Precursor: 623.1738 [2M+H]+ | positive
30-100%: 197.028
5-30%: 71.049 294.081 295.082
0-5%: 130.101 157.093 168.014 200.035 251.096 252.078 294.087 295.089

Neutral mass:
311.0827
Molecular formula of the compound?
C14H17NO5S
Determine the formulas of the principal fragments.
294.081 C14H16NO4S+, 197.028 C9H9O3S+, 71.049 C4H7O+
Functional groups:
carboxylic acid, amide, sulfone, benzene ring
Compound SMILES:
CCS(=O)(=O)c1cccc(C(=O)NC2CC(C(=O)O)C2)c1
Name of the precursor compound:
(1s,3s)-3-[3-(ethanesulfonyl)benzamido]cyclobutane-1-carboxylic acid
Instrument:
Bruker timsTOF Pro 2
Collision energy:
60 eV
Collision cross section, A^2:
237.2
